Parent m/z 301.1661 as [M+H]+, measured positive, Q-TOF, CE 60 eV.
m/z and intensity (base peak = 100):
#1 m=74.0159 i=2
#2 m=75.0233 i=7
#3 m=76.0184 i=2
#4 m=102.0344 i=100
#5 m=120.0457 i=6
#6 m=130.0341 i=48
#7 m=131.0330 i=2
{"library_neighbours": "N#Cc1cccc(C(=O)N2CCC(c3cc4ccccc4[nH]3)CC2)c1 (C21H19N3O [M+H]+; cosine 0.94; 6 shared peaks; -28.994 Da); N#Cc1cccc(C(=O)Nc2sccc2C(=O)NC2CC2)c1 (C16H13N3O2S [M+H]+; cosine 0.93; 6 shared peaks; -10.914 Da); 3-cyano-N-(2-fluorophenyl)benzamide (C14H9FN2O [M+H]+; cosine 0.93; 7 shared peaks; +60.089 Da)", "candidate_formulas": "C16H20N4O2 (+0.7 ppm), C13H24ClF3N2 (+2.7 ppm), C14H25N2O3P (-4.8 ppm), C11H26FN2O4P (-8.7 ppm), C14H19F3N4 (+8.8 ppm); 27 CHNOPSFCl formulas within 10 ppm", "formula": "C16H20N4O2", "fragments": "120.0457 C7H6NO+; 102.0344 C7H4N+; 75.0233 C6H3+", "name": "1-{3-methyl-1-[4-(1,2,4-oxadiazol-3-yl)benzoyl]piperidin-2-yl}methanamine", "smiles": "CC1CCCN(C(=O)c2ccc(-c3ncon3)cc2)C1CN"}
